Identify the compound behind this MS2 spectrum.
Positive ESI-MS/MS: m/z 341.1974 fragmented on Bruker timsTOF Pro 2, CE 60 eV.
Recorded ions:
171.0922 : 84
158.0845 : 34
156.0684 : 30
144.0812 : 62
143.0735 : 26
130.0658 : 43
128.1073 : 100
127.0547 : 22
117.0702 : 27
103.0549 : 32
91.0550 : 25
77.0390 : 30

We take [M+H]+, so the intact neutral weighs 341.1974 - 1.0073 = 340.1901 Da.
36 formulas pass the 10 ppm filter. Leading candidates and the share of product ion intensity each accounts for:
C19H24N4O2 +0.6 ppm, 100%
C12H24N10S -1.4 ppm, 81%
C12H21FN10O +5.1 ppm, 100%
C17H23F3N4 +7.8 ppm, 81%
C15H20N10 +8.5 ppm, 81%
Coverage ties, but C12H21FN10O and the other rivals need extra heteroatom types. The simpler C19H24N4O2 is right (+0.6 ppm; RDBE 10).
Here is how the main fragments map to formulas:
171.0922 C11H11N2+, loss of C8H14N2O2
158.0845 C10H10N2+, loss of C9H15N2O2
130.0658 C9H8N+, loss of C10H17N3O2
128.1073 C7H14NO+, loss of C12H11N3O
103.0549 C8H7+, loss of C11H18N4O2
The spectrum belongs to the C19H24N4O2 compound O=C(NCCc1ccc(-n2cccn2)cc1)N1CCC2(CCOC2)C1.
